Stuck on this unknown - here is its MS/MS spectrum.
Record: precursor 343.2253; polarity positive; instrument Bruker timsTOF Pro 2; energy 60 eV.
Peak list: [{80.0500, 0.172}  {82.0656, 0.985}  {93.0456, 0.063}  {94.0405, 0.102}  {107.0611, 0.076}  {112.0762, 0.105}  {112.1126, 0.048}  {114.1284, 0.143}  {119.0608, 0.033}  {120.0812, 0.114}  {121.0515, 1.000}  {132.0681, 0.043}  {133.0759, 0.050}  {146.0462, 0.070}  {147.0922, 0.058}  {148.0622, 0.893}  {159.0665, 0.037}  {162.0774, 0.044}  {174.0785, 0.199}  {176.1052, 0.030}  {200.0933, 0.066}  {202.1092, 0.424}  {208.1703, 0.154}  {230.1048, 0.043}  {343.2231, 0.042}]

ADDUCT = [M+H]+
FORMULA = C18H26N6O
GROUPS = amide, aniline nitrogen, piperidine, long alkyl chain
SMILES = O=C(C1CCN(c2ccc3nncn3n2)CC1)N1CCCCCCC1
